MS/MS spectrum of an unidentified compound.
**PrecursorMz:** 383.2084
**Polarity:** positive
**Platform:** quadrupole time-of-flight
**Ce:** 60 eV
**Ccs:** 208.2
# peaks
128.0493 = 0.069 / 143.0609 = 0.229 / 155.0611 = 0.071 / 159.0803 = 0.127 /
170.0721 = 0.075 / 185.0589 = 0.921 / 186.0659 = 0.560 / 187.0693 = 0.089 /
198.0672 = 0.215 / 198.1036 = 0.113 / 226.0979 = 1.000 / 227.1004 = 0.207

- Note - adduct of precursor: [M+H]+
- Neutral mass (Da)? 382.2005
- Parent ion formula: C21H27N4O3+
- What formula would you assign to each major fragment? 226.0979 C13H12N3O+, 198.1036 C12H12N3+, 198.0672 C11H8N3O+, 186.0659 C10H8N3O+, 170.0721 C10H8N3+, 155.0611 C10H7N2+, 143.0609 C9H7N2+, 128.0493 C9H6N+
- State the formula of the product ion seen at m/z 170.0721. C10H8N3+
- Loss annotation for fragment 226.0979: C8H15NO2
- Predicted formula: C21H26N4O3
- Degree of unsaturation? 11
- Identify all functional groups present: amide; alcohol; benzene ring; pyrazole
- Can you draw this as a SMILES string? CC1CC(NC(=O)C(=O)Nc2cc(-c3ccccc3)nn2C2CC2)CCC1O
- Which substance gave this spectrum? N-(1-cyclopropyl-3-phenyl-1H-pyrazol-5-yl)-N'-(4-hydroxy-3-methylcyclohexyl)ethanediamide
